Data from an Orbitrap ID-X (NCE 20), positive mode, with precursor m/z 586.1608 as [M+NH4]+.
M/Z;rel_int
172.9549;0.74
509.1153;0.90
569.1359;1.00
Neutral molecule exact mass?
568.1280
Molecular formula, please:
C28H26Cl2N4O5
PRECURSOR_FORMULA:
C28H30Cl2N5O5+
Functional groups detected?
ester; amide; methoxy; aniline nitrogen; benzene ring; pyrimidine; aryl chloride
Structure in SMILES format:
COC(=O)C(Cc1ccc(-n2c(=O)c3cc(N(C)C)ccc3n(C)c2=O)cc1)NC(=O)c1c(Cl)cccc1Cl
Proposed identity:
Carotegrast methyl
